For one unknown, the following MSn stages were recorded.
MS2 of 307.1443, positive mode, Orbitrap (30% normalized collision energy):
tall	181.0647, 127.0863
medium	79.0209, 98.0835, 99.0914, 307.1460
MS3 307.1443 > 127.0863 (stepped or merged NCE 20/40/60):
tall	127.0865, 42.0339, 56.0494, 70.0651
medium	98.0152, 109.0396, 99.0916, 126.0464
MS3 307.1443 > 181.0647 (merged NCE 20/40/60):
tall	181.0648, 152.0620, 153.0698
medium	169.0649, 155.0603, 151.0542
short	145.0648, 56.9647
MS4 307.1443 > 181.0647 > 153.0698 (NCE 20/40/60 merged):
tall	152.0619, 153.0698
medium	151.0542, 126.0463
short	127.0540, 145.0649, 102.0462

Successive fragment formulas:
C19H19N2O2+ -(C13H8O)-> C6H11N2O+
C19H19N2O2+ -(C6H10N2O)-> C13H9O+ -(CO)-> C12H9+
ADDUCT: [M+H-H2O]+
FORMULA: C19H20N2O3
SMILES: CN1CCN(C(=O)c2ccccc2-c2ccccc2C(=O)O)CC1
